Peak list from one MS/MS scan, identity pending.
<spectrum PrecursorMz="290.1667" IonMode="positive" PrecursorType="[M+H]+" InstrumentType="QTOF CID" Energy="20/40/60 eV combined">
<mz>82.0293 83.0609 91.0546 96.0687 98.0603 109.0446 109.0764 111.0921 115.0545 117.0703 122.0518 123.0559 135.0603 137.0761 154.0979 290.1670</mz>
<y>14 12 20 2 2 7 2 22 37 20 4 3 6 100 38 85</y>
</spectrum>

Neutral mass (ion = [M+H]+): 290.1667 - 1.0073 = 289.1594 Da.
Even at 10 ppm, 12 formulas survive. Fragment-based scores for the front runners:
C16H20FN3O +1.3 ppm, 100%
C13H21F2N3O2 -2.6 ppm, 78%
C14H25FNO2P -4.4 ppm, 65%
C9H17F2N9 +6.7 ppm, 82%
C11H23N5O2S +7.5 ppm, 80%
Fragment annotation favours C16H20FN3O, with a +1.3 ppm error and RDBE of 8.
Going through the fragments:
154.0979 C7H12N3O+, loss of C9H9F
137.0761 C9H10F+, loss of C7H11N3O
135.0603 C9H8F+, loss of C7H13N3O
117.0703 C9H9+, loss of C7H12FN3O
115.0545 C9H7+, loss of C7H14FN3O
111.0921 C6H11N2+, loss of C10H10FNO
109.0446 C7H6F+, loss of C9H15N3O; fluorobenzyl
91.0546 C7H7+, loss of C9H14FN3O; benzyl/tropylium
83.0609 C4H7N2+, loss of C12H14FNO
Here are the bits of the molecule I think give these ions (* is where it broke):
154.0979 *NC(=O)c1cn(C)nc1CC
137.0761 *C(C)c1ccc(F)c(C)c1
135.0603 *C(C)c1ccc(F)c(C)c1
117.0703 *c1ccc(C(*)C)cc1C
What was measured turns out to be CCc1nn(C)cc1C(=O)NC(C)c1ccc(F)c(C)c1, i.e. C16H20FN3O.
Similar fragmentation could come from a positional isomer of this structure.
